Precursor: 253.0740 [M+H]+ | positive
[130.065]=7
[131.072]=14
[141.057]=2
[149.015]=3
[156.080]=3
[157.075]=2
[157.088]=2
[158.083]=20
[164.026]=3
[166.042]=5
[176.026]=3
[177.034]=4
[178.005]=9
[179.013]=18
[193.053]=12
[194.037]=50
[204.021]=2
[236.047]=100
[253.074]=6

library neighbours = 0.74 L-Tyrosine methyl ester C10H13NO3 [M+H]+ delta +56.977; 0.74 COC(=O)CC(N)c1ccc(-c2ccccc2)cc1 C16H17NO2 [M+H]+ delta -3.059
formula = C12H13ClN2O2
diagnostic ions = 130.065 = indolylmethyl (quinolinium)
groups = ester; methoxy; primary amine; benzene ring; indole; aryl chloride
smiles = COC(=O)C(N)Cc1c[nH]c2c(Cl)cccc12
instrument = Orbitrap ID-X
collision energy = merged NCE 15/20/60
